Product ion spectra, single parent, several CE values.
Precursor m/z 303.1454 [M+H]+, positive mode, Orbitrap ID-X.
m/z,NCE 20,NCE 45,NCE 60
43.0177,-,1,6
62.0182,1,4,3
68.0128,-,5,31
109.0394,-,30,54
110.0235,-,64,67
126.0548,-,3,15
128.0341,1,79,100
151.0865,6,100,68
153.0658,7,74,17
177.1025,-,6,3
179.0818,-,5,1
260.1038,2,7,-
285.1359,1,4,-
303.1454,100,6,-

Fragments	153.0658 C7H9N2O2+; 151.0865 C8H11N2O+; 110.0235 C5H4NO2+; 109.0394 C5H5N2O+; 68.0128 C3H2NO+
Formula	C15H18N4O3
Smiles	COc1ccnc(N2CCN(C(=O)c3ncoc3C)CC2)c1
